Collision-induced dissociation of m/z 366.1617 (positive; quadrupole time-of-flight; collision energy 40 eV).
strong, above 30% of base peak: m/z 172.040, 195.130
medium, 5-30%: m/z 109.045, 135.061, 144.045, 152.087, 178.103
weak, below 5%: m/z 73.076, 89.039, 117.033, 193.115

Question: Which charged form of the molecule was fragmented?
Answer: [M+H]+
Question: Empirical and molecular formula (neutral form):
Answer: C21H20FN3O2
Question: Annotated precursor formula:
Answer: C21H21FN3O2+
Question: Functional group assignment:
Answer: amide, secondary amine, benzene ring, pyridine, piperazine, aryl fluoride
Question: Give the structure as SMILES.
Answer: O=C(c1c[nH]c(=O)c2ccccc12)N1CCNC(Cc2ccc(F)cc2)C1
